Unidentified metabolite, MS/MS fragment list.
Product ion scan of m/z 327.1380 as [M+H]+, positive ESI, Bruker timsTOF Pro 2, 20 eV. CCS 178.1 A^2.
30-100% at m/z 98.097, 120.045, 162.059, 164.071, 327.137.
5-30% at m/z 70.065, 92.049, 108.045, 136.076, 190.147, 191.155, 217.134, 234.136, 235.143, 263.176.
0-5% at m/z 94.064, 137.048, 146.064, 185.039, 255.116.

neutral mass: 326.1300
fragments: 164.071 C9H10NO2+; 162.059 C6H12NO2S+; 136.076 C8H10NO+; 120.045 C7H6NO+; 108.045 C6H6NO+; 98.097 C6H12N+; 92.049 C6H6N+; 70.065 C4H8N+
formula: C15H22N2O4S
groups: ester, aniline nitrogen, sulfonamide, benzene ring
name: ethyl 4-[(azepane-1-sulfonyl)amino]benzoate
smiles: CCOC(=O)c1ccc(NS(=O)(=O)N2CCCCCC2)cc1
